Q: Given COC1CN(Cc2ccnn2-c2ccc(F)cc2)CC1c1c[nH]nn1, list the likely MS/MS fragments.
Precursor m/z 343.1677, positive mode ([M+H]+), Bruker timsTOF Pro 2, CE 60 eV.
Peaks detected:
101.0388: 162, 108.0372: 37, 121.0454: 127, 128.0501: 161, 129.0493: 24, 135.0486: 319, 146.0453: 81, 147.0470: 40, 148.0561: 1000, 155.0616: 47, 158.0407: 29, 173.0522: 21, 174.0597: 69, 175.0674: 97
